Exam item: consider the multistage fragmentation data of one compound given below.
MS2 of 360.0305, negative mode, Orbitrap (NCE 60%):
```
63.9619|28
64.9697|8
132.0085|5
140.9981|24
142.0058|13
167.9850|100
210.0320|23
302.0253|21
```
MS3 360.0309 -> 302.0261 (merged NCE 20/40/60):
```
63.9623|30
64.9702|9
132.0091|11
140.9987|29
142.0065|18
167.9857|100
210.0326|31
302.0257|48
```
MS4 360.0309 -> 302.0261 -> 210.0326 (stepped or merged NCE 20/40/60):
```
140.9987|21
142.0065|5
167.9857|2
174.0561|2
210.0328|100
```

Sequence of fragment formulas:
C14H15ClNO6S- -(C2H2O2)-> C12H13ClNO4S- -(C2H4O2S)-> C10H9ClNO2-
{"adduct": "[M-H]-", "formula": "C14H16ClNO6S", "smiles": "O=C(O)COc1ccc(NC(=O)CC2CCS(=O)(=O)C2)cc1Cl"}
